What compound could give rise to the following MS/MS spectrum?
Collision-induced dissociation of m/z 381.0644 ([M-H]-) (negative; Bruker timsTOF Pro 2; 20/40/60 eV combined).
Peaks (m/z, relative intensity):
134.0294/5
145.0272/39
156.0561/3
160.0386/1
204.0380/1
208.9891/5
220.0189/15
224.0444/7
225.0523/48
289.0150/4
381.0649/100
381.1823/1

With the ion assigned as [M-H]-, the free molecule has mass 381.0644 + 1.0073 = 382.0717.
Mass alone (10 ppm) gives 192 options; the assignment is C16H13F3N4O2S, error +1.4 ppm, RDBE 11.
MS2 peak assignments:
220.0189 C9H6N3O2S-, loss of C7H6F3N
208.9891 C7H4F3O2S-, loss of C9H8N4
145.0272 C7H4F3-, loss of C9H8N4O2S
Output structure n1(Cc2ccccn2)ccc(NS(=O)(=O)c2ccccc2C(F)(F)F)n1, formula C16H13F3N4O2S.
